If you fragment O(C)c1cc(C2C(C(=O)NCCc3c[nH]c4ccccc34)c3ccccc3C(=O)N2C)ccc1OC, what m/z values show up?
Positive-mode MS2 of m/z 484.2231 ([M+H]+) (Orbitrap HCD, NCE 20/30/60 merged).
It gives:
144.0805 ... 29 "C10H10N+"
180.1019 ... 30 "C10H14NO2+"
222.0672 ... 9
249.0540 ... 16 "C16H9O3+"
250.0619 ... 19
278.0571 ... 17
293.0808 ... 100 "C18H13O4+"
324.1234 ... 42 "C19H18NO4+"
